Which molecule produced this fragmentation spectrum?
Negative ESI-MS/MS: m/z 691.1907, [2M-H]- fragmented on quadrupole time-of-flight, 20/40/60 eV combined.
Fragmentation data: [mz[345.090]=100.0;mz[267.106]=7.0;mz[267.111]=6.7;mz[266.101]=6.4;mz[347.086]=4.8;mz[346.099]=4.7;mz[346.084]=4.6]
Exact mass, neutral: 346.0987
Write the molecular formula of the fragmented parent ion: C34H35N4O8S2-
Determine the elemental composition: C17H18N2O4S
rdbe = 10
Functional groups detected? amide, methoxy, aniline nitrogen, sulfonamide, benzene ring
Predicted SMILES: COc1ccc(C(=O)Nc2cccc3c2CCN3S(C)(=O)=O)cc1
